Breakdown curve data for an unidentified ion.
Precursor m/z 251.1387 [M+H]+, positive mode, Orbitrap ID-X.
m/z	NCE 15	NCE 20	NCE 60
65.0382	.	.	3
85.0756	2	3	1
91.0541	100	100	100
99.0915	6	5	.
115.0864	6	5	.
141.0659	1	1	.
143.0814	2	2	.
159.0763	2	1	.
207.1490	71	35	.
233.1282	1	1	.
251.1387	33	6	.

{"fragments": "207.1490 C12H19N2O+; 91.0541 C7H7+", "formula": "C13H18N2O3", "smiles": "O=C(OCc1ccccc1)N1CCNCC1CO"}
